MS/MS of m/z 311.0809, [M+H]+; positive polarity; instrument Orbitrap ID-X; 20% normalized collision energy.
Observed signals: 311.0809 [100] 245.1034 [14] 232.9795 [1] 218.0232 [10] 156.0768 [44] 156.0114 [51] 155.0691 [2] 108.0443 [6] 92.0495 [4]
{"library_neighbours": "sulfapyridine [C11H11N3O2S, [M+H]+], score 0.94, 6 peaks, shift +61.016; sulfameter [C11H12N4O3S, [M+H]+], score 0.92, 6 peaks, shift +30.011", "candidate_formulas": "C12H14N4O4S (+0.2 ppm), C12H11F5N2O2 (-1.4 ppm), C8H17ClF2N2O6 (-2.2 ppm), C12H12ClFN6O (-2.9 ppm), C13H10N8S (-4.2 ppm); 32 CHNOPSFCl formulas within 5 ppm", "formula": "C12H14N4O4S", "rdbe": "8", "name": "sulfadimethoxine", "smiles": "COc1cc(NS(=O)(=O)c2ccc(N)cc2)nc(OC)n1"}
